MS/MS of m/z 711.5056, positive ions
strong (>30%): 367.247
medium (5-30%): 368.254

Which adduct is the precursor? [2M+Na]+
What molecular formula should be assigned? C20H32N4O
Fragmentation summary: 367.247 C20H32N4NaO+
Which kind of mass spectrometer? Bruker timsTOF Pro 2
Which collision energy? stepped 20/40/60 eV
CCS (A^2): 271.0
